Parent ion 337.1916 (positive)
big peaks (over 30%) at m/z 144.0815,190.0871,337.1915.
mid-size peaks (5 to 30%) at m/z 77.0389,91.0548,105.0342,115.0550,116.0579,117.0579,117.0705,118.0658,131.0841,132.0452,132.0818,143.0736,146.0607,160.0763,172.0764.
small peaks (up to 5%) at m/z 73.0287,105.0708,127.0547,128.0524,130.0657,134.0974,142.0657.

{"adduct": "[M+H]+", "candidate_formulas": "C21H24N2O2 (+1.6 ppm), C15H29ClN2O4 (+8.1 ppm), C18H25F5 (-9.9 ppm); 31 CHNOPSFCl formulas within 10 ppm", "formula": "C21H24N2O2", "fragments": "190.0871 C11H12NO2+, 160.0763 C10H10NO+, 144.0815 C10H10N+, 132.0818 C9H10N+, 91.0548 C7H7+", "smiles": "O=C(NCC1CC1c1ccccc1)c1ccccc1N1CCOCC1", "name": "2-(morpholin-4-yl)-N-[(2-phenylcyclopropyl)methyl]benzamide", "instrument": "Bruker timsTOF Pro 2", "collision_energy": "20/40/60 eV combined", "ccs": "182.4"}
